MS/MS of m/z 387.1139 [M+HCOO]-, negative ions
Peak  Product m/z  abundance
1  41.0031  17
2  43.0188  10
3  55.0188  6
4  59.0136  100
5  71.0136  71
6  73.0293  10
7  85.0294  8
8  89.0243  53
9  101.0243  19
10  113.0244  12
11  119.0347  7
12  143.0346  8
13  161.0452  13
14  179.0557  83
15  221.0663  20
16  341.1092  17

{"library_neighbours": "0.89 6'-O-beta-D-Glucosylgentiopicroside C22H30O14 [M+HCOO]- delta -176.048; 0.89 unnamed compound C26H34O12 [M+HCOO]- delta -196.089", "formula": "C12H22O11", "fragments": "179.0557 C6H11O6-, 71.0136 C3H3O2-, 59.0136 C2H3O2-", "class": "Organooxygen compounds", "groups": "alcohol, glycoside", "name": "melibiose", "smiles": "OCC1OC(OCC2OC(O)C(O)C(O)C2O)C(O)C(O)C1O", "instrument": "Orbitrap ID-X, MSn scans merged into one pseudo-MS2", "collision_energy": "stepped or merged NCE 15/20/40/60"}
